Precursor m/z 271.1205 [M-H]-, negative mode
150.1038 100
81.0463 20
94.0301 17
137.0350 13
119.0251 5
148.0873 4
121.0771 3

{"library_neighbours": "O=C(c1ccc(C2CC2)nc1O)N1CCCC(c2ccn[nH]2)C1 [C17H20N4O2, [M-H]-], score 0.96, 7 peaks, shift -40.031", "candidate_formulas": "C14H16N4O2 (+1.7 ppm), C14H24OS2 (+3.4 ppm), C8H18F2N4O4 (-6.7 ppm); 20 CHNOPSFCl formulas within 10 ppm", "formula": "C14H16N4O2", "fragments": "150.1038 C8H12N3-, 137.0350 C6H5N2O2-, 119.0251 C6H3N2O-, 94.0301 C5H4NO-, 81.0463 C4H5N2-", "smiles": "O=C(c1ccc[nH]c1=O)N1CCCC(c2ccn[nH]2)C1", "instrument": "Bruker timsTOF Pro 2", "collision_energy": "40 eV", "ccs": "160.8"}
